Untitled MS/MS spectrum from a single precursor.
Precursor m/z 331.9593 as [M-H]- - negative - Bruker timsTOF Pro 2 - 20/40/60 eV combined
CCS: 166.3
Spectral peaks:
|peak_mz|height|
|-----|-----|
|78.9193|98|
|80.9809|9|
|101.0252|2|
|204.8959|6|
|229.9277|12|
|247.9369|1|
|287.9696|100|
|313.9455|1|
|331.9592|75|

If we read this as [M-H]-, the neutral should be 331.9593 + 1.0073 = 332.9666 Da.
Allowing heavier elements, C11H12BrNO4S fits at -1.4 ppm (RDBE 6).
Assign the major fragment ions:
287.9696 C10H11BrNO2S-, loss of carbon dioxide (CO2)
229.9277 C7H5BrNOS-, loss of C4H6O3
80.9809 C4HS-, loss of C7H10BrNO4
78.9193 Br-, loss of C11H11NO4S; bromide
The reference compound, O=C(O)CC1COCCN1C(=O)c1csc(Br)c1, has the formula C11H12BrNO4S.
